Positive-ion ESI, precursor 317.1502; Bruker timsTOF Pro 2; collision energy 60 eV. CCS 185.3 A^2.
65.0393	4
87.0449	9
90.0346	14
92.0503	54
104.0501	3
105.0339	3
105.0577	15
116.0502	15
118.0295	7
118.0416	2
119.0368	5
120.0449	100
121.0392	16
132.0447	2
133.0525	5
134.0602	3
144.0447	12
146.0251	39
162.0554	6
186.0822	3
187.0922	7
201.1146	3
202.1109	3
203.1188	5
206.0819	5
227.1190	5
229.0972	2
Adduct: [M+H]+
Neutral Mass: 316.1423
Formula: C17H20N2O4
Smiles: CC(C)c1cnc(-c2ccc(NC(=O)C3COCCO3)cc2)o1
